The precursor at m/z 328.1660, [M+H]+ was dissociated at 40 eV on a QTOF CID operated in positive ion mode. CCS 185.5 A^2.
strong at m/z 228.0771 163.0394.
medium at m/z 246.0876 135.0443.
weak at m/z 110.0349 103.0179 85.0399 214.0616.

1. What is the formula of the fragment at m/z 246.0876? C12H12N3O3+
2. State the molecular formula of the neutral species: C18H21N3O3
3. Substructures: ester; amide; methoxy; benzene ring; pyrazole
4. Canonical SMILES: COC(=O)c1ccc(C(=O)Nc2ccnn2C2CCCCC2)cc1
5. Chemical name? methyl 4-[(1-cyclohexyl-1H-pyrazol-5-yl)carbamoyl]benzoate
